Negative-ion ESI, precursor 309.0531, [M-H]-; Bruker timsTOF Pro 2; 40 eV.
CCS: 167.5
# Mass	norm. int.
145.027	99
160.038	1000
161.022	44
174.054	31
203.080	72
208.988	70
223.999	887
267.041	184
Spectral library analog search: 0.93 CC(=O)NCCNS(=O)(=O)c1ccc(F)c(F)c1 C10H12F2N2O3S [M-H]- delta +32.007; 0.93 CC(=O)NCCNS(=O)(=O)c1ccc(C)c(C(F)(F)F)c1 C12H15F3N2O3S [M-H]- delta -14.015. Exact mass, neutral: 310.0599. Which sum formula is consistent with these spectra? C11H13F3N2O3S. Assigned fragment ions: 267.041 C9H10F3N2O2S-, 145.027 C7H4F3-. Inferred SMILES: CC(=O)NCCNS(=O)(=O)c1cccc(C(F)(F)F)c1.
